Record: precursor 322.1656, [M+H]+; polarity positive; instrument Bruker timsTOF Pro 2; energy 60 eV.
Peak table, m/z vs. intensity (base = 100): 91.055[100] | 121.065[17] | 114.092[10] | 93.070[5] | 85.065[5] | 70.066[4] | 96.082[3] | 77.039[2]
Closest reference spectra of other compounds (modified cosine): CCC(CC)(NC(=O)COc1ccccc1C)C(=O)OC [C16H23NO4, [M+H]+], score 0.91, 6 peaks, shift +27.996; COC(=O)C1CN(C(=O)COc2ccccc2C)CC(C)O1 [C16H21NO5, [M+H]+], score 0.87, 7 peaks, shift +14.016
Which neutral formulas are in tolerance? C10H20F5N5O (-1.5 ppm), C18H19N5O (-2.0 ppm), C17H23NO5 (+2.2 ppm), C12H24ClF4N3 (-3.6 ppm), C16H24N3O2P (-7.1 ppm); 26 CHNOPSFCl formulas within 10 ppm
Anyone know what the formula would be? C17H23NO5
Peak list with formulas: 121.065 C8H9O+, 114.092 C6H12NO+, 91.055 C7H7+
Which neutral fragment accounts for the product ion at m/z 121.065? C9H15NO4
Do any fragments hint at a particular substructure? 91.055 = benzyl/tropylium
Give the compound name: 3-[2-(2-methoxyphenyl)-N-[(oxolan-2-yl)methyl]acetamido]propanoic acid
What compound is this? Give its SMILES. C(=O)(O)CCN(CC1CCCO1)C(=O)Cc1ccccc1OC
